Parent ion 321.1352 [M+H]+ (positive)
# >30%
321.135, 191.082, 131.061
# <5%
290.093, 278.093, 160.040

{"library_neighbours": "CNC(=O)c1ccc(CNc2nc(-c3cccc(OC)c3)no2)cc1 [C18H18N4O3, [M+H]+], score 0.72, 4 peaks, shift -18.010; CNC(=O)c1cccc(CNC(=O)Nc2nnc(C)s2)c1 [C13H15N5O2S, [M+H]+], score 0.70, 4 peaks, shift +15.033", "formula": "C18H16N4O2", "fragments": "191.082 C10H11N2O2+, 160.040 C9H6NO2+, 131.061 C8H7N2+", "smiles": "c12cc(C(=O)N(C)Cc3nc4ccccc4[nH]3)oc1ccc(C)n2", "instrument": "Bruker timsTOF Pro 2", "collision_energy": "20 eV", "ccs": "182.7"}
